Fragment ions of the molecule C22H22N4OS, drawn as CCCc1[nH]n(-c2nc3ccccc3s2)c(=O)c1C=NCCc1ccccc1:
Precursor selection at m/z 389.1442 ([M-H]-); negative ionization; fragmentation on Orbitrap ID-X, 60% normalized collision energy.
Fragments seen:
41.998 10 CNO-
65.998 5
118.066 3
120.020 7
121.076 4
148.010 100
149.017 52
176.028 4
227.016 3 C11H5N3OS-
254.077 3
255.034 16 C12H7N4OS-
258.070 4 C13H12N3OS-
283.066 39 C14H11N4OS-
285.082 17 C14H13N4OS-
297.082 48 C15H13N4OS-
